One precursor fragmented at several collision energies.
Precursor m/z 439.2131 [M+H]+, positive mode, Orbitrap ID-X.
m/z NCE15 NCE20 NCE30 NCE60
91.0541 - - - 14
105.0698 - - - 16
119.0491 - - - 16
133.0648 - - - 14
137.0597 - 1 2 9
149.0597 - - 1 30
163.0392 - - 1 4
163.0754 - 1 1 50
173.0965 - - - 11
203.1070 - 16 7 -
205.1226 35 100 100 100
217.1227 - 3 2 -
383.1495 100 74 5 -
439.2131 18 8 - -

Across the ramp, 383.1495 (C22H23O6+) is the base peak at the low end and 205.1226 (C13H17O2+) at the high end.
{"formula": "C26H30O6", "np_class": "Shikimates and Phenylpropanoids; Isoflavonoids", "smiles": "C=CC(C)(C)c1cc(C2COc3cc(O)c(CC=C(C)C)c(O)c3C2=O)c(OC)cc1O", "name": "Tomentosanol A", "reported_from": "Sophora tonkinensis, Sophora tomentosa"}
